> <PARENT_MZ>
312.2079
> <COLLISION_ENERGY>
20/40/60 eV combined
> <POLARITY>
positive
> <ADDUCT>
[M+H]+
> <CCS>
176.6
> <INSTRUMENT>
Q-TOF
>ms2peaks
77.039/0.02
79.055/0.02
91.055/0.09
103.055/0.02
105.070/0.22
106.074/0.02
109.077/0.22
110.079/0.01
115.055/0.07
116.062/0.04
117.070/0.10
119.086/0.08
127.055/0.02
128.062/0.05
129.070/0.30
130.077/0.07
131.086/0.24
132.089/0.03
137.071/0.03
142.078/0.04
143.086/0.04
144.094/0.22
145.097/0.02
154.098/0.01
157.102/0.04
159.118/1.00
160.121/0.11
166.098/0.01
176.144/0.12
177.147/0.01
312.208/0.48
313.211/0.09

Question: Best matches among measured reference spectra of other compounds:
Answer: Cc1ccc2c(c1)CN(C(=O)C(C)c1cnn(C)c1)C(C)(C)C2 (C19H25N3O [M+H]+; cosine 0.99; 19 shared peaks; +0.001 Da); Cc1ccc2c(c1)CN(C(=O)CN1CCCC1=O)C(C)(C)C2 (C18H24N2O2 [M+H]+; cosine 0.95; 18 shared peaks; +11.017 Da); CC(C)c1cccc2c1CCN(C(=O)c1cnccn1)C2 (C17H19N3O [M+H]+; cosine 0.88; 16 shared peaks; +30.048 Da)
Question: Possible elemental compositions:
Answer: C16H26FN3O2 (-0.9 ppm), C11H27ClFN7 (+1.8 ppm), C19H25N3O (+2.8 ppm), C18H30ClNO (-3.1 ppm), C9H23F2N9O (+4.1 ppm); 15 CHNOPSFCl formulas within 10 ppm
Question: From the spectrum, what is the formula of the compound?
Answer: C19H25N3O
Question: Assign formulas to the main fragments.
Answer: 159.118 C12H15+; 131.086 C10H11+; 129.070 C10H9+; 109.077 C6H9N2+; 105.070 C8H9+
Question: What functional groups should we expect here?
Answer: amide, benzene ring, pyrazole
Question: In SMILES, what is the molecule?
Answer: Cc1cccc2c1CC(C)(C)N(C(=O)C(C)c1cnn(C)c1)C2
